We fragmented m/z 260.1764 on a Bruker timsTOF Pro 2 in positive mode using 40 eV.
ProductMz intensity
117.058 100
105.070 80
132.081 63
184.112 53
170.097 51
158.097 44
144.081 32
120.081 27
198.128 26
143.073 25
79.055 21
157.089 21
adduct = [M+H]+
neutral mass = 259.1685
precursor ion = C15H22N3O+
fragments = 105.070 C8H9+
formula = C15H21N3O
rdbe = 7
groups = alcohol, benzene ring
smiles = CCC(C)(O)Cc1cn(-c2c(C)cccc2C)nn1
name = 1-[1-(2,6-dimethylphenyl)-1H-1,2,3-triazol-4-yl]-2-methylbutan-2-ol
